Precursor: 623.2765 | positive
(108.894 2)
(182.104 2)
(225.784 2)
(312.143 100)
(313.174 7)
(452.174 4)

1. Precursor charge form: [2M+H]+
2. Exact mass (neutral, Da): 311.1344
3. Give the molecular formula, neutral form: C13H20F3NO4
4. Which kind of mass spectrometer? Bruker timsTOF Pro 2
5. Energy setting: 20/40/60 eV combined
6. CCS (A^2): 220.2
